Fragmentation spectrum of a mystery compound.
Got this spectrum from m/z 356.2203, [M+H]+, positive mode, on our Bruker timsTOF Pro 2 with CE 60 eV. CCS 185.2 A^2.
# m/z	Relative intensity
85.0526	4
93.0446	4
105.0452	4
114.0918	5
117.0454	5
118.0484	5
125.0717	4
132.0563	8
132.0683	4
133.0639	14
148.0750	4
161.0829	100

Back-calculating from [M+H]+, 356.2203 - 1.0073 yields a neutral mass of 355.2130 Da.
Entry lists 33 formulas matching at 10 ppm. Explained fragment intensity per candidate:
C15H26FN7O2 -0.5 ppm, 100%
C16H30N5O2P -1.9 ppm, 100%
C18H25N7O +2.7 ppm, 100%
C15H29N7OS -6.8 ppm, 100%
Equal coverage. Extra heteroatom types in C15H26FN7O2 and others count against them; C18H25N7O stands (+2.7 ppm, RDBE 10).
Identify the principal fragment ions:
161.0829 C8H9N4+, loss of C10H17N3O
132.0563 C7H6N3+, loss of C11H20N4O
117.0454 C7H5N2+, loss of C11H21N5O
114.0918 C6H12NO+, loss of C12H14N6
105.0452 C6H5N2+, loss of C12H21N5O
Portions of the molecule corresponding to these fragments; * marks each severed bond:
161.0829 *CNc1ccnc2c1cnn2C
132.0563 *c1ccnc2c1cnn2C
114.0918 *C1OCCN(CC)C1*
Candidate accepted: CCN1CCOC(CNc2ccnc3c2cnn3C)C1c1ccnn1C, C18H25N7O.
Why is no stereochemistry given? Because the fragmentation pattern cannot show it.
